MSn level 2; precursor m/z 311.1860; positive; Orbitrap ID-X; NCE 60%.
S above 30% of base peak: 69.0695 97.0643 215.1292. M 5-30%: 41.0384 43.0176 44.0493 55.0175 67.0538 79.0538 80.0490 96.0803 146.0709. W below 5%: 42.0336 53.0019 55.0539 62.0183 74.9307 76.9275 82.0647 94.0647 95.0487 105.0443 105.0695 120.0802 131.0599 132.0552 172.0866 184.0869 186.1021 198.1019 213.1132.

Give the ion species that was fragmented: [M+H]+. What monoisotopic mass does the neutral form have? 310.1794. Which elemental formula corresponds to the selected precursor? C18H23N4O+. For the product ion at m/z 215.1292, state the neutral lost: C6H8O. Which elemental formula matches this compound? C18H22N4O. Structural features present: amide, nitrile, pyridine, pyrrolidine. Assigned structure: C1C2CN(C(=O)C3CC3(C)C)CC2CN1c1ccc(C#N)cn1.
